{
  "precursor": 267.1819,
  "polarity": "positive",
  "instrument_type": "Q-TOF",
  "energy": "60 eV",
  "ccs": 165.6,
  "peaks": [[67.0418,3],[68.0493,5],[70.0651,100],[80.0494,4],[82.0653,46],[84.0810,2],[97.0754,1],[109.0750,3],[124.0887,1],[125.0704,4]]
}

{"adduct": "[M+H]+", "neutral_mass": "266.1743", "precursor_ion": "C13H23N4O2+", "fragments": "125.0704 C6H9N2O+, 82.0653 C5H8N+, 80.0494 C5H6N+, 70.0651 C4H8N+, 68.0493 C4H6N+", "diagnostic_ions": "70.0651 = pyrrolinium (proline/pyrrolidine immonium)", "formula": "C13H22N4O2", "rdbe": "5", "groups": "amide, tertiary amine, pyrrolidine", "smiles": "CCCCc1nc(CN2CCCC2C(=O)NC)no1"}
